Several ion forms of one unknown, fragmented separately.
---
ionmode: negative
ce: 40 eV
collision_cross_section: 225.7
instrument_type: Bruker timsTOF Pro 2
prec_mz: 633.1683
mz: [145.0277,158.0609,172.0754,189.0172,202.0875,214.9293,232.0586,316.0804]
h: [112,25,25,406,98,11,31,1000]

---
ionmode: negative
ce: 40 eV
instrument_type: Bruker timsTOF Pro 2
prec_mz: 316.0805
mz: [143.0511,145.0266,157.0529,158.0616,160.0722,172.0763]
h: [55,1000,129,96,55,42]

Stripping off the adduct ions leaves 317.0878 from 633.1683 as [2M-H]-; 317.0878 from 316.0805 as [M-H]-.
Q: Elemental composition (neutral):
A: C14H14F3NO4
Q: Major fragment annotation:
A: from the [M-H]- precursor, 172.0763 C11H10NO-, 158.0616 C10H8NO-, 157.0529 C10H7NO-, 145.0266 C7H4F3-
Q: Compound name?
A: 2-{4-[2-(trifluoromethyl)benzoyl]morpholin-2-yl}acetic acid
Q: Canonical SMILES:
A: O=C(O)CC1CN(C(=O)c2ccccc2C(F)(F)F)CCO1
